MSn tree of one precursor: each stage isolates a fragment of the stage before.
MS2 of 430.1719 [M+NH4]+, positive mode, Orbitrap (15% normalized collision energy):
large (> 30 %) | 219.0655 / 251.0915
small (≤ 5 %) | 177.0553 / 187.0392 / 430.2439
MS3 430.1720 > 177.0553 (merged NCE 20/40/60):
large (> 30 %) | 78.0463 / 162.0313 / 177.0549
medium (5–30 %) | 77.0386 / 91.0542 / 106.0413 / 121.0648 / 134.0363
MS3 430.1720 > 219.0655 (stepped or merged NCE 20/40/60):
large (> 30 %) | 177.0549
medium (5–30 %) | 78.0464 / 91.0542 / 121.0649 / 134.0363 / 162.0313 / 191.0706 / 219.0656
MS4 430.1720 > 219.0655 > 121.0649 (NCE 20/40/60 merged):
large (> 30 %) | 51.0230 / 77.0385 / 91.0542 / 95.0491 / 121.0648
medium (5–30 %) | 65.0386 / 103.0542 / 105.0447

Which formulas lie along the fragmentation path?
C19H28NO10+ -(C9H19NO7)-> C10H9O3+
C19H28NO10+ -(C7H17NO6)-> C12H11O4+ -(C4H2O3)-> C8H9O+
What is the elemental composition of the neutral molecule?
C19H24O10
What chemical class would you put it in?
Carbohydrates and carbohydrate conjugates
Top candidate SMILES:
COC(=O)CCc1cc2ccoc2c(OC)c1OC1OC(CO)C(O)C(O)C1O
Name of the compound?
Cnidioside B methyl ester
